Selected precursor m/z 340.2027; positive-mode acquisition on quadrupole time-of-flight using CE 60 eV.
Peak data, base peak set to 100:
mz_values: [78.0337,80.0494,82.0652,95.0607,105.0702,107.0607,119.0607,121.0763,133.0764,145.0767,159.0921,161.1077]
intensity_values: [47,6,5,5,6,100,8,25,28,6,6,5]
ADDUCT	[M+H]+
NEUTRAL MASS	339.1947
PRECURSOR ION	C20H26N3O2+
FRAGMENTS	133.0764 C8H9N2+; 121.0763 C7H9N2+; 119.0607 C7H7N2+; 107.0607 C6H7N2+; 78.0337 C5H4N+
FORMULA	C20H25N3O2
SMILES	Cc1ccc(C)c(OCC(=O)NC2CCN(c3ccccn3)CC2)c1
